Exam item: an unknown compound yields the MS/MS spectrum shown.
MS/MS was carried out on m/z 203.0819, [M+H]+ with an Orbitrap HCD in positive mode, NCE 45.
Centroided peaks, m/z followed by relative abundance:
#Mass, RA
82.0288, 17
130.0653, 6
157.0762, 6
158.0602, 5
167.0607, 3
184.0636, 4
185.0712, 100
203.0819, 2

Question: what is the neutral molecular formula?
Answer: C11H10N2O2
Question: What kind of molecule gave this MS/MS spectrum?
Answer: Benzodiazines
Question: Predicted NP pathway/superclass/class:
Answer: Alkaloids; Anthranilic acid alkaloids
Question: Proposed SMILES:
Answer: O=c1c2ccccc2nc2n1CCC2O
Question: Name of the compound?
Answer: Vasicinone
